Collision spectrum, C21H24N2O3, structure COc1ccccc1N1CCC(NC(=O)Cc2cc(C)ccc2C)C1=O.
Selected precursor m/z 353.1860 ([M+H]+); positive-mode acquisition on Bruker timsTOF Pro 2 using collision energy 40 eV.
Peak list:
major (above 30% of base peak) at m/z 136.0760 [C8H10NO+].
moderate (5-30%) at m/z 119.0858 [C9H11+] 121.0524 [C7H7NO+] 162.0916 [C10H12NO+].
minor (below 5%) at m/z 91.0546 [C7H7+] 120.0443 [C7H6NO+] 190.0866 [C11H12NO2+] 207.1130 [C11H15N2O2+].
CCS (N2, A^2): 187.4
